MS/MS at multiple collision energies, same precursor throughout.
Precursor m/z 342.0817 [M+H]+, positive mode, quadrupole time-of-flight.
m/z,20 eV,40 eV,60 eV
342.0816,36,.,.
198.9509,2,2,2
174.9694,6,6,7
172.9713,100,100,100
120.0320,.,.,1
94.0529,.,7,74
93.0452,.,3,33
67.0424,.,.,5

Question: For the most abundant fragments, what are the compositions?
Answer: 172.9713 C5H6BrN2+, 94.0529 C5H6N2+, 93.0452 C5H5N2+
Question: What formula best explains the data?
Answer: C14H20BrN3O2
Question: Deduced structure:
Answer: CC1(C)CC(NC(=O)Nc2ccncc2Br)C(C)(C)O1
